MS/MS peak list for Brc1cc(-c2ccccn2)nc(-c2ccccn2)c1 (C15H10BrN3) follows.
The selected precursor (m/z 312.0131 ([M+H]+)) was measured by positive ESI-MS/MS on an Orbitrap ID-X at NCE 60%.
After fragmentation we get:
strong (>30%): 129.0571 233.0947 312.0127
medium (5-30%): 155.0601 205.0759 207.9756 232.0868 232.9708
weak (<5%): 130.0650 285.0023
